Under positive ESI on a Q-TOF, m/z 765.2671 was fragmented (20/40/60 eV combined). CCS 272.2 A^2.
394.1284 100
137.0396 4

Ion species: [2M+Na]+
What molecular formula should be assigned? C18H18FN5O3
Product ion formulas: 137.0396 C8H6FO+
What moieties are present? amide; benzene ring; morpholine; pyrazole; aryl fluoride
Best-matching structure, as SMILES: Cc1ccc(F)c(C(=O)N2CCOCC2c2noc(-c3cnn(C)c3)n2)c1
